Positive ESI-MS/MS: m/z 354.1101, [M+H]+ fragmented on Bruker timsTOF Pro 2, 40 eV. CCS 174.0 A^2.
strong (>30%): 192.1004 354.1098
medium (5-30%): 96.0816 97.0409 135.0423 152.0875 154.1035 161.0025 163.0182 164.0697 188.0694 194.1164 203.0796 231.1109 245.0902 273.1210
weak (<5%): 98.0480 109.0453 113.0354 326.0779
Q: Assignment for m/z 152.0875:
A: C9H11FN+
Q: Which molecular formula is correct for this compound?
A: C13H18F3N3O3S
Q: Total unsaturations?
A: 5
Q: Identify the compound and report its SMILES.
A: Cc1onc(N)c1S(=O)(=O)N1CCC(C(F)(F)F)C2(CCC2)C1
